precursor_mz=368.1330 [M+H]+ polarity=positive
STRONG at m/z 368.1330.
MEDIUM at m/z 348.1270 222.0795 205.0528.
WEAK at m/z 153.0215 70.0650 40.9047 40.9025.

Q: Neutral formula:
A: C18H20ClF2N3O
Q: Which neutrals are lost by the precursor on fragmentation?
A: FH (hydrogen fluoride) to 348.1270
Q: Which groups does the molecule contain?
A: amide; benzene ring; pyrrolidine; imidazole; aryl chloride
Q: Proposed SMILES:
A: C1CC(F)(F)CCC1C(=O)N1CCCC1c1nc2ccc(Cl)cc2[nH]1
Q: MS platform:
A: Orbitrap ID-X
Q: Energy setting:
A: NCE 20
